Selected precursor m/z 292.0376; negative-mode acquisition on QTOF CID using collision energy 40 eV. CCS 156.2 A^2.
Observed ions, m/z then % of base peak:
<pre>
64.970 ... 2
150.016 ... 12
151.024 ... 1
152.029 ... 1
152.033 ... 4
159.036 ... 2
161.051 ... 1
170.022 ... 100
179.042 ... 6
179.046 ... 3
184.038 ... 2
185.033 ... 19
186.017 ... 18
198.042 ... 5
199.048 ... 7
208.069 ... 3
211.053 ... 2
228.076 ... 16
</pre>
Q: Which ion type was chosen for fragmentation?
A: [M-H]-
Q: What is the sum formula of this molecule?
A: C10H10F3N3O2S
Q: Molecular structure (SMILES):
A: N#Cc1ccc(S(=O)(=O)NCCN)cc1C(F)(F)F
